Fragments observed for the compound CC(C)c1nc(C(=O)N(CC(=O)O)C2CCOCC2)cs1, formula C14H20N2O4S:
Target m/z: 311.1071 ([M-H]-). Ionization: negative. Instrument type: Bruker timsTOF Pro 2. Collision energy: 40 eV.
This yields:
96.9994 3
111.0269 2 C6H7S-
114.0016 7 C4H4NOS-
126.0378 14 C6H8NS-
138.9972 8 C5H3N2OS-
168.0485 4 C8H10NOS-
179.0291 5 C8H7N2OS-
180.0851 6
182.0517 3 C8H10N2OS-
194.0523 10 C9H10N2OS-
198.0598 100
203.1186 2
208.0308 3 C9H8N2O2S-
209.0388 2 C9H9N2O2S-
224.0623 4 C10H12N2O2S-
233.1298 2
